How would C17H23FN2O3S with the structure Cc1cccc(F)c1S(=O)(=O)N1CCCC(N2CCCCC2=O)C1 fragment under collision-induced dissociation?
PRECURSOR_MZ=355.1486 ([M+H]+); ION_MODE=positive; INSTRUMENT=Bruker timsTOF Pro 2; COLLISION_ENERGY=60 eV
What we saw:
peak_list = [(82.065,18,"C5H8N+"),(83.029,19),(83.073,7,"C5H9N+"),(100.076,6,"C5H10NO+"),(109.045,100,"C7H6F+"),(124.076,6,"C7H10NO+"),(137.051,9),(173.007,13,"C7H6FO2S+")]
Ion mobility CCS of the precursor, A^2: 177.2
